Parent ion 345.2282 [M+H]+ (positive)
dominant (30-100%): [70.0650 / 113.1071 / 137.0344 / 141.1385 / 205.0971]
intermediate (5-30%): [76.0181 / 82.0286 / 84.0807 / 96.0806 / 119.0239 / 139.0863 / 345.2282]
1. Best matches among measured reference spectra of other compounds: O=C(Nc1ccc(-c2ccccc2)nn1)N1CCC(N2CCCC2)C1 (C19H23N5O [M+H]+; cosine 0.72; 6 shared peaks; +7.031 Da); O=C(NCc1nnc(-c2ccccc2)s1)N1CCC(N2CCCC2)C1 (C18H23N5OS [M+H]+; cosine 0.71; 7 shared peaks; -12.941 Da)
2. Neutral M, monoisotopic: 344.2212
3. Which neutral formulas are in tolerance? C9H26F2N10O2 (+0.3 ppm), C19H28N4O2 (-0.9 ppm), C12H25FN10O (+3.6 ppm); 13 CHNOPSFCl formulas within 5 ppm
4. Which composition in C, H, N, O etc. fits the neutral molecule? C19H28N4O2
5. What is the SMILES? C1(N2CCCC2)CCN(C(=O)Nc2ccc(OC3CCCC3)nc2)C1
6. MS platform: Orbitrap ID-X, MSn scans merged into one pseudo-MS2
7. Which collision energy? merged NCE 15/20/40/60
